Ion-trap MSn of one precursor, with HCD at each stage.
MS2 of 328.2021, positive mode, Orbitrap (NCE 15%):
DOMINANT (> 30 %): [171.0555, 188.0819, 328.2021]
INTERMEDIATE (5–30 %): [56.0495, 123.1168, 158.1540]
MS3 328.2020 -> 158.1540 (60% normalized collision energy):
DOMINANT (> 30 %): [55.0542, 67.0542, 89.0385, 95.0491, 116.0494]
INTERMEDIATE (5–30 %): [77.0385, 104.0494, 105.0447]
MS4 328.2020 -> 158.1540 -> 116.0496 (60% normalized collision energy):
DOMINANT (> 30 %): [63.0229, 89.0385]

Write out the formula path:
C19H26N3O2+ -(C10H6N2O)-> C9H20NO+ -(CH14O)-> C8H6N+
{"adduct": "[M+H]+", "formula": "C19H25N3O2", "smiles": "CC(C)CC1CC(NC(=O)c2cn[nH]c2-c2ccccc2)CCO1"}
